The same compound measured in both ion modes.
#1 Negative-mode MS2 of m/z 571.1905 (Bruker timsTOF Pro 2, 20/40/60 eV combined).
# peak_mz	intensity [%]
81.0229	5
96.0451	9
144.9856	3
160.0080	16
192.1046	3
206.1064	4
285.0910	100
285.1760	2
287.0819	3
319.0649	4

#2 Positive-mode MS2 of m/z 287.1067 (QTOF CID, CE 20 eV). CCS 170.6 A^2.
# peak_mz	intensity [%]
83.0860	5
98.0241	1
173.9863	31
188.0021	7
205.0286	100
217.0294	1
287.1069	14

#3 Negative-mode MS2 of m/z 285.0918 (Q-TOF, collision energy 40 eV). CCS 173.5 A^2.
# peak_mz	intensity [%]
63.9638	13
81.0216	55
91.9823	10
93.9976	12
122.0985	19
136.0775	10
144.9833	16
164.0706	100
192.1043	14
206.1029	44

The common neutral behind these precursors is 286.0989 from 571.1905 as [2M-H]-; 286.0994 from 287.1067 as [M+H]+; 286.0991 from 285.0918 as [M-H]-.
What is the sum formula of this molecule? C12H18N2O4S
Determine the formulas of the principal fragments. from the [M-H]- precursor, 192.1043 C11H14NO2-, 164.0706 C9H10NO2-, 144.9833 C4H3NO3S-, 122.0985 C8H12N-, 81.0216 C4H3NO-
SMILES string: CNS(=O)(=O)c1ccc(C(=O)NCC2(C)CCC2)o1
What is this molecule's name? N-[(1-methylcyclobutyl)methyl]-5-(methylsulfamoyl)furan-2-carboxamide
